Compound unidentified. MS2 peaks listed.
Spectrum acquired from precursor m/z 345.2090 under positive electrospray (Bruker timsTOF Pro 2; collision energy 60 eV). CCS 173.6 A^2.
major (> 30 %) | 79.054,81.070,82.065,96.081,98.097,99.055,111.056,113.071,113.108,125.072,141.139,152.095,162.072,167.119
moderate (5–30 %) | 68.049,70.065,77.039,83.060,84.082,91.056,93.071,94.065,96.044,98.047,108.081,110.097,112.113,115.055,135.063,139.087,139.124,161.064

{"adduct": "[M+H]+", "formula": "C19H25FN4O", "smiles": "CN1C2CCC1CN(C(=O)NCCc1c[nH]c3ccc(F)cc13)CC2"}
